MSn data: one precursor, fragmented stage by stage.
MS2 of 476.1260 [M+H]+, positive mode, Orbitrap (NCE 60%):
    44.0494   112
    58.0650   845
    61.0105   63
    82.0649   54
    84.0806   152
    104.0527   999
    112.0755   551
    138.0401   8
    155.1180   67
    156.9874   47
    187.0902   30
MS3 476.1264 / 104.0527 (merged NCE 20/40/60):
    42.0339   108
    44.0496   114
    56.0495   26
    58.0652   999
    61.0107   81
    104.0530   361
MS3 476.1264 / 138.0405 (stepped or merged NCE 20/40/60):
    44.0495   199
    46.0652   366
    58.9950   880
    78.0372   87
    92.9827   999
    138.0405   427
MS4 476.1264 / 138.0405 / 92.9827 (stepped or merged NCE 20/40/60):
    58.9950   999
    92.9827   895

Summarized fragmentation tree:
C20H31ClN3O2S3+, minus C16H21ClN2O2S2 gives C4H10NS+
C20H31ClN3O2S3+, minus C16H19ClN2O2S gives C4H12NS2+, minus C2H7N gives C2H5S2+
Q: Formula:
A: C20H30ClN3O2S3
Q: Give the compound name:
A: 6H05
Q: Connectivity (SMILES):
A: CN(C)CCSSCCNC(=O)C1CCN(C(=O)CSc2ccc(Cl)cc2)CC1
